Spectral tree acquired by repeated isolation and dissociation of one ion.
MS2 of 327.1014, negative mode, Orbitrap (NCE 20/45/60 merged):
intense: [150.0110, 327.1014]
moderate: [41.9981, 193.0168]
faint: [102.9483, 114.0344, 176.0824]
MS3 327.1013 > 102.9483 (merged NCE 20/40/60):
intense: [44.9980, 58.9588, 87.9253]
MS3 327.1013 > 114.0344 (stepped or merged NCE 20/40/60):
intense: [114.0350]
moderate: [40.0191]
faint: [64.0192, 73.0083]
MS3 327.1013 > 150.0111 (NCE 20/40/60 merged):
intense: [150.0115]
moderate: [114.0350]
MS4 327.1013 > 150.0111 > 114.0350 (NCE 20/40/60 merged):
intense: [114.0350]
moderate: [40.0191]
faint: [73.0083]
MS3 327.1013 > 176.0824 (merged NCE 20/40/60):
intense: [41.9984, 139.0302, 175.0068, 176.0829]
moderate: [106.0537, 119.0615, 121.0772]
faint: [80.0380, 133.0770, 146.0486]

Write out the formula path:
C17H16ClN4O- -(C9H12ClN3O)-> C8H4N-
C17H16ClN4O- -(C9H11N3O)-> C8H5ClN- -(ClH)-> C8H4N-
C17H16ClN4O- -(C8H6ClN)-> C9H10N3O-
{"adduct": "[M-H]-", "formula": "C17H17ClN4O", "smiles": "O=C(c1cc2cc(Cl)ccc2[nH]1)N1CCCCC1c1ncc[nH]1", "name": "5-chloro-2-[2-(1H-imidazol-2-yl)piperidine-1-carbonyl]-1H-indole"}
